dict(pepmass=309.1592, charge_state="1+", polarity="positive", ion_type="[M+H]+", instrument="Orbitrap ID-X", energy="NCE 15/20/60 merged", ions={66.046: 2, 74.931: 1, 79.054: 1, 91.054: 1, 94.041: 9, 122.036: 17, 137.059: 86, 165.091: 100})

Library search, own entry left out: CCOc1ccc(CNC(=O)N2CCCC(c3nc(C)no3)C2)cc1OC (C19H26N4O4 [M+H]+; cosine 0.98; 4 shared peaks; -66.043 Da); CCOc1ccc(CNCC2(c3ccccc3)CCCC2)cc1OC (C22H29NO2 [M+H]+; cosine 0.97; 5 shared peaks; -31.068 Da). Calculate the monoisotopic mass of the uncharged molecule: 308.1525. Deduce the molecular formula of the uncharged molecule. C19H20N2O2. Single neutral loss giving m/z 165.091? C9H8N2. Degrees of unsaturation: 11. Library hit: N-[(4-ethoxy-3-methoxyphenyl)methyl]quinolin-8-amine. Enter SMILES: c12ncccc1cccc2NCc1ccc(OCC)c(OC)c1.
